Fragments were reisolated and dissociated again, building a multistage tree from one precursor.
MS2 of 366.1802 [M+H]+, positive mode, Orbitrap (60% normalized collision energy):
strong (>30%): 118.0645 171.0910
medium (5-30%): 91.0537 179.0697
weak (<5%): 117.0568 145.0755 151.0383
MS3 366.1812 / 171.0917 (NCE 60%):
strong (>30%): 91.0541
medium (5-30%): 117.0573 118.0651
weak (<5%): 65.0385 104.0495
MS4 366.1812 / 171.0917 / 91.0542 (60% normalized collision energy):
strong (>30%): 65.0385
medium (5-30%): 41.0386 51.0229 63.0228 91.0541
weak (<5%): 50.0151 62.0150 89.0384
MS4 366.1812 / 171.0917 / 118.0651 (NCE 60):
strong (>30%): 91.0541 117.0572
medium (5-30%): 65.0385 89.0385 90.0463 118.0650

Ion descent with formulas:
C21H24N3O3+, minus C10H13NO3 gives C11H11N2+, minus C4H4N2 gives C7H7+
C21H24N3O3+, minus C10H13NO3 gives C11H11N2+, minus C3H3N gives C8H8N+
{"formula": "C21H23N3O3", "smiles": "[nH]1c(-c2ccccc2)cnc1C(C)NCc1ccc(OC)c(C(=O)OC)c1"}
